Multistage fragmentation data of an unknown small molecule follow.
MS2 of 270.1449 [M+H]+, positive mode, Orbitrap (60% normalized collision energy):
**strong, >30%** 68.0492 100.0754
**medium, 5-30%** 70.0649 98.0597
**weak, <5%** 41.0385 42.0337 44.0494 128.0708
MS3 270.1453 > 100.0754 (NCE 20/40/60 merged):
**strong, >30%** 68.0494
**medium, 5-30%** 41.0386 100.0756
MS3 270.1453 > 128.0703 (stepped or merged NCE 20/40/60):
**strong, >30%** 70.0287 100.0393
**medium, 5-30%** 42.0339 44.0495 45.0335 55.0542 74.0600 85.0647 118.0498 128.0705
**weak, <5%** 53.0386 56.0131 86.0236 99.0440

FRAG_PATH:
C12H20N3O4+ -(C7H10N2O3)-> C5H10NO+
C12H20N3O4+ -(C6H10N2O2)-> C6H10NO2+
Molecular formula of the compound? C12H19N3O4. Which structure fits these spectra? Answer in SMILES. COC1CC(C(N)=O)N(C(=O)C2CC(=O)N(C)C2)C1.
